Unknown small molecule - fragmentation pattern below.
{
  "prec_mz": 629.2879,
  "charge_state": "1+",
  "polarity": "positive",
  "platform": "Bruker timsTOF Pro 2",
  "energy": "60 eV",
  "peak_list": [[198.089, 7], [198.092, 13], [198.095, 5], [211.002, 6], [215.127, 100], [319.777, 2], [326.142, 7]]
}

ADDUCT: [2M+Na]+
NEUTRAL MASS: 303.1495
FRAGMENTS: 215.127 C10H16N4Na+
FORMULA: C15H18FN5O
RDBE: 9
SMILES: CN(C)c1ccc(C2CCCN2C(=O)c2cc(F)c[nH]2)nn1
